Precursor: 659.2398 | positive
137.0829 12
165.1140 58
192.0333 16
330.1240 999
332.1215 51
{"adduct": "[2M+H]+", "formula": "C15H16ClN7", "fragments": "165.1140 C8H13N4+", "groups": "tertiary amine; nitrile; pyridine; aryl chloride", "name": "5-chloro-6-(3-{3-methyl-5H,6H,7H,8H-[1,2,4]triazolo[4,3-a]pyrazin-7-yl}azetidin-1-yl)pyridine-3-carbonitrile", "smiles": "Cc1nnc2n1CCN(C1CN(c3ncc(C#N)cc3Cl)C1)C2", "instrument": "Bruker timsTOF Pro 2", "collision_energy": "20/40/60 eV combined", "ccs": "234.1"}
